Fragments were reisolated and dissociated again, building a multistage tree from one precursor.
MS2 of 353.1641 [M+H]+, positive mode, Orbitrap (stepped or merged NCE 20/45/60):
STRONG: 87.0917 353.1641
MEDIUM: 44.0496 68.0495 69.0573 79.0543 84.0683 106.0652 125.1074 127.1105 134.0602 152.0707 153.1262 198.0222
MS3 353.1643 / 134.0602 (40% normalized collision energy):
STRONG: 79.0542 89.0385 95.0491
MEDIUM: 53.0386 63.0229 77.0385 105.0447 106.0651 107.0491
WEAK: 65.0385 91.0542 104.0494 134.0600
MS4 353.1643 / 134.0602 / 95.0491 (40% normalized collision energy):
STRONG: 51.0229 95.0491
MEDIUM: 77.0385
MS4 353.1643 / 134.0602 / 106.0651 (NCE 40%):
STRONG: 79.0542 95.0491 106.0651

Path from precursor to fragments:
C16H25N4O3S+, minus C8H17N3O2S gives C8H8NO+, minus C2HN gives C6H7O+
C16H25N4O3S+, minus C8H17N3O2S gives C8H8NO+, minus CO gives C7H8N+
Write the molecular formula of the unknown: C16H24N4O3S. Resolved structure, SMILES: Cc1ccc(S(=O)(=O)N2CCC(N3CCNCC3)C2)cc1C(N)=O.
